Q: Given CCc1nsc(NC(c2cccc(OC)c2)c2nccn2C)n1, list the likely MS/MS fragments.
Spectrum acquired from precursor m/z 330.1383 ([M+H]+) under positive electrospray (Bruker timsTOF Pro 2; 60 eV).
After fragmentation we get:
116.0495   2,
117.0580   2,
132.0686   5,
133.0656   2,
143.0610   6,
155.0612   2,
156.0688   4,
157.0766   100,
158.0840   73,
170.0841   2,
171.0557   5,
185.0713   14,
186.0792   67,
201.1024   5
CCS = 177.7
